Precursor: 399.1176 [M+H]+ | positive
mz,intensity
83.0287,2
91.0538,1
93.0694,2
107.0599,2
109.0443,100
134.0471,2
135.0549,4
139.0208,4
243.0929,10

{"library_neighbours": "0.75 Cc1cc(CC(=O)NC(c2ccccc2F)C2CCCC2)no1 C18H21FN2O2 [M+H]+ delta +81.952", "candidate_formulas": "C14H24F5O3PS (-0.2 ppm), C21H19FN2O3S (+0.7 ppm), C14H27N2O5PS2 (+1.1 ppm), C11H17F3N8O3S (+1.7 ppm), C10H22ClF3N6O3S (-2.9 ppm); 94 CHNOPSFCl formulas within 5 ppm", "formula": "C21H19FN2O3S", "precursor_ion": "C21H20FN2O3S+", "fragments": "243.0929 C14H12FN2O+; 139.0208 C7H7OS+; 109.0443 C7H6F+", "smiles": "Cc1ccc(S(=O)(=O)NN=Cc2ccc(OCc3ccccc3F)cc2)cc1", "name": "N'-{4-[(2-fluorobenzyl)oxy]benzylidene}-4-methylbenzenesulfonohydrazide", "instrument": "Orbitrap ID-X", "collision_energy": "NCE 60%"}
